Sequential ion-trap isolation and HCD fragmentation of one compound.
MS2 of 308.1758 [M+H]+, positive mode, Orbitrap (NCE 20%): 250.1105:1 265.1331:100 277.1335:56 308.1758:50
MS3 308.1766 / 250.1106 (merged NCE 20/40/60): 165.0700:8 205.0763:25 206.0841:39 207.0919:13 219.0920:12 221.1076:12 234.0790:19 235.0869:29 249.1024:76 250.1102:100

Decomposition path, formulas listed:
C19H22N3O+, minus C3H8N gives C16H14N2O+
What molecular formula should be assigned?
C19H21N3O
Which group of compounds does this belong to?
Organoheterocyclic compounds > Benzazepines
SMILES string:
CN1CCC(=C2c3ccccc3CCn3c(C=O)cnc32)CC1
What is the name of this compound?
Alcaftadine
